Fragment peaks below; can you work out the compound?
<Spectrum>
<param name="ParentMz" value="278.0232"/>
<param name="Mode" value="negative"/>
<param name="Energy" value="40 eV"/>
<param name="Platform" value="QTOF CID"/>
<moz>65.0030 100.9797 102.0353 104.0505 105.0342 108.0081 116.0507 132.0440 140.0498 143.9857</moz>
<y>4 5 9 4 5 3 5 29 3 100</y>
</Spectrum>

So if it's [M-H]-, the molecule itself is 278.0232 + 1.0073 = 279.0305 Da.
formula_candidates=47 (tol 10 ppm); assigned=C13H10ClNO4; error=+2.3 ppm; rdbe=9
The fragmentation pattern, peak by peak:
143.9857 C5H3ClNO2-, loss of C8H6O2
132.0440 C8H6NO-, loss of C5H3ClO3
116.0507 C8H6N-, loss of C5H3ClO4
105.0342 C7H5O-, loss of C6H4ClNO3
102.0353 C7H4N-, loss of C6H5ClO4
Substructure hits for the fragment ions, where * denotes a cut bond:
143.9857 *NC(=O)c1ccc(Cl)o1
105.0342 *C(=O)c1cccc(*)c1
102.0353 *NCc1cccc(*)c1
With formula C13H10ClNO4, the structure that explains the spectrum is O=C(O)c1cccc(CNC(=O)c2ccc(Cl)o2)c1.
